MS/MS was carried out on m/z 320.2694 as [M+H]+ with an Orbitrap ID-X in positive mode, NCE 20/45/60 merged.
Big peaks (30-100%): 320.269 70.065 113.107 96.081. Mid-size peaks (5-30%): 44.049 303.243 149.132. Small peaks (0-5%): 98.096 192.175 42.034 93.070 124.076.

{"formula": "C19H33N3O", "groups": "amide, primary amine, tertiary amine, piperidine", "smiles": "CN(CC12CC3CC(CC(C3)C1)C2)C(=O)CN1CCC(N)CC1", "name": "N-[(adamantan-1-yl)methyl]-2-(4-aminopiperidin-1-yl)-N-methylacetamide"}
